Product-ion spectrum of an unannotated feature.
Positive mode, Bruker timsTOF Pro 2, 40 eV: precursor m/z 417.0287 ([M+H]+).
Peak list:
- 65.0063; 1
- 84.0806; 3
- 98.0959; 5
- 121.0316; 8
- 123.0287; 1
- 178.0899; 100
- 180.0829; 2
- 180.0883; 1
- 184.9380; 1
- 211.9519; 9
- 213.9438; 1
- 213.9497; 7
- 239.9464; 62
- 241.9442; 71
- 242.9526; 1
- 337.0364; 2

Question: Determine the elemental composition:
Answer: C16H18BrFN2O3S
Question: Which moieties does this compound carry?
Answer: amide; benzene ring; indole; aryl fluoride; aryl bromide
Question: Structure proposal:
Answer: CC(CS(C)(=O)=O)N(C(=O)c1cc2c(F)cc(Br)cc2[nH]1)C1CC1
